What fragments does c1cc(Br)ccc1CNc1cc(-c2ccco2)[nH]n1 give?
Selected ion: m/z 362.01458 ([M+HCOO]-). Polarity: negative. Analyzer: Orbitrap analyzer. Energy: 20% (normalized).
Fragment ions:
|Peak m/z|relative abundance|annotation|
|-----|-----|-----|
|44.99761|760||
|147.04318|117|C7H5N3O-|
|316.00903|999|C14H11BrN3O-|
